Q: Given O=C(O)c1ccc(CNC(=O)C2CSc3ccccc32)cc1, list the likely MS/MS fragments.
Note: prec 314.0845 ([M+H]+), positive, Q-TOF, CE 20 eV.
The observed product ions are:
strong (>30%): 135.044 135.027
medium (5-30%): 314.085 296.074 269.064 152.071 134.060
weak (<5%): 147.027 107.050
Collision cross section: 176.3
